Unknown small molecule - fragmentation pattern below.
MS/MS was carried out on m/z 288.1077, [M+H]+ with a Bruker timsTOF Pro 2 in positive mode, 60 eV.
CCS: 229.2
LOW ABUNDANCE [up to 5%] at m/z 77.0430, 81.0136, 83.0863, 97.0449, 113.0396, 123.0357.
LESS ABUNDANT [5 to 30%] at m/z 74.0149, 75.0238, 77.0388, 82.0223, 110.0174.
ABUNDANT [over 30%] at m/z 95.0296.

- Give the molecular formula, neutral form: C13H18FNO3S
- Canonical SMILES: COc1ccc(F)cc1S(=O)(=O)NC1CCCCC1
